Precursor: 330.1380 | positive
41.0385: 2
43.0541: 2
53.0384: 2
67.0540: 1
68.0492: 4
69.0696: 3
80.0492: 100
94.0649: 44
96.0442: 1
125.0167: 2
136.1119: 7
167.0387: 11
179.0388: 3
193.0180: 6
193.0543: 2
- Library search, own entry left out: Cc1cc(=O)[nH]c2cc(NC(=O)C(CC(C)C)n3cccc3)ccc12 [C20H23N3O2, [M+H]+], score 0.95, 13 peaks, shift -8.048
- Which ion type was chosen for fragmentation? [M+H]+
- Neutral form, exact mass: 329.1310
- Formula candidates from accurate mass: C12H24FNO6S (-0.3 ppm), C16H19N5OS (-0.9 ppm), C15H23NO5S (+3.1 ppm), C13H25F2NO2S2 (+3.8 ppm); 21 CHNOPSFCl formulas within 5 ppm
- What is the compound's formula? C16H19N5OS
- MS2 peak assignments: 167.0387 C6H7N4S+, 94.0649 C6H8N+, 80.0492 C5H6N+
- Structure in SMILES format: CC(C)CC(C(=O)Nc1n[nH]c(-c2cccs2)n1)n1cccc1
- Which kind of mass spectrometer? Orbitrap ID-X
- Energy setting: NCE 60%
